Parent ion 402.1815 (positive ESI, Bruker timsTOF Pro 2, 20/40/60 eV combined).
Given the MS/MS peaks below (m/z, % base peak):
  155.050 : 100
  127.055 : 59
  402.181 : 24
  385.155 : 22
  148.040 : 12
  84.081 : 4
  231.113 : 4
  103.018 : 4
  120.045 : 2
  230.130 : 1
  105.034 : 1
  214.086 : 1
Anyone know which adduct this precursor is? [M+H]+
Neutral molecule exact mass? 401.1739
Elemental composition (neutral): C24H23N3O3
Do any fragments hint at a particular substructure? 84.081 = tetrahydropyridinium (piperidine type)
Candidate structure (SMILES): NC(=O)c1ccc(C(=O)N2CCCC(NC(=O)c3ccc4ccccc4c3)C2)cc1
Exam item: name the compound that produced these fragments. N-[1-(4-carbamoylbenzoyl)piperidin-3-yl]naphthalene-2-carboxamide
